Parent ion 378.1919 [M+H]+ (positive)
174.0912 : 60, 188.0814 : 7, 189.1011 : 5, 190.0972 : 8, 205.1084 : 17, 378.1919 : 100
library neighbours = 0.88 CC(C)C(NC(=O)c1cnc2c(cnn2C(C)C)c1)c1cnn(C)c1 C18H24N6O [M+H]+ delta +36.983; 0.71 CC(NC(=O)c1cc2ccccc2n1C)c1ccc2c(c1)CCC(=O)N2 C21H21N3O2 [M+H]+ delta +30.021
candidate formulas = C21H31NOS2 (-0.2 ppm), C21H23N5O2 (-1.5 ppm), C18H24FN5O3 (-4.5 ppm); 31 CHNOPSFCl formulas within 5 ppm
formula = C21H23N5O2
fragments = 205.1084 C10H13N4O+, 190.0972 C10H12N3O+, 188.0814 C10H10N3O+, 174.0912 C11H12NO+
smiles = Cc1nc2c(cc1C(=O)NC(C)c1ccc3c(c1)CCC(=O)N3)c(C)nn2C
instrument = Orbitrap ID-X
collision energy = 20% (normalized)
